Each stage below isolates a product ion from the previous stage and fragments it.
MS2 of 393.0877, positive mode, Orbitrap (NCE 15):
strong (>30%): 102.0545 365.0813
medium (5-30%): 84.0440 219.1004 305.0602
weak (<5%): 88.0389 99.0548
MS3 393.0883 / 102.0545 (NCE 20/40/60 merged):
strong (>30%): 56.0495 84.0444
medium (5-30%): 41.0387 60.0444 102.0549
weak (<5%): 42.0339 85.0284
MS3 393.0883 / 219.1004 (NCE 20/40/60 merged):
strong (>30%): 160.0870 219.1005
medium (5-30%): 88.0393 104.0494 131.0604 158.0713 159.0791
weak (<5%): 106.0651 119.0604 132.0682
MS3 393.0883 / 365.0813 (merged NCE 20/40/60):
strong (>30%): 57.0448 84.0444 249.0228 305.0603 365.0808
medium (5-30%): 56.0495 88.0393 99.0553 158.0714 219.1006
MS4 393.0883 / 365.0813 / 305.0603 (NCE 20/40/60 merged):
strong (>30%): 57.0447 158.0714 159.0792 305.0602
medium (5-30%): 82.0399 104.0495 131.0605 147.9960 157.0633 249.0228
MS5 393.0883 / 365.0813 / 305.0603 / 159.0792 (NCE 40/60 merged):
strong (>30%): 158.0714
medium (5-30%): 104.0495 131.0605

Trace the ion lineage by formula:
C16H15ClFN6O3+, minus C12H7ClFN5O gives C4H8NO2+
C16H15ClFN6O3+, minus N2 gives C16H15ClFN4O3+
Which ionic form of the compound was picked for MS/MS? [M+H]+. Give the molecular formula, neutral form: C16H14ClFN6O3. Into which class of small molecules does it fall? Azoles / Tetrazoles. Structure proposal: NC(CC(=O)O)Cn1nnc(-c2ccc(Oc3ncc(Cl)cc3F)cc2)n1.
